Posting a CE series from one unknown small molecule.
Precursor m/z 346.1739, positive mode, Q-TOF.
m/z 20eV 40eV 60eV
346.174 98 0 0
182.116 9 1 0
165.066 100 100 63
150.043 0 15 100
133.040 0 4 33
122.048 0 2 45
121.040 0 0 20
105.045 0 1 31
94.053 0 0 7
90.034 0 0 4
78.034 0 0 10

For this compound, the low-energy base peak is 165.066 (C8H9N2O2+) and the high-energy base peak is 150.043 (C7H6N2O2+).
{"adduct": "[M+H]+", "formula": "C16H22F3N3O2", "smiles": "COc1ccc(NC(=O)N2CCC(C(F)(F)F)C(C)(C)C2)c(C)n1"}
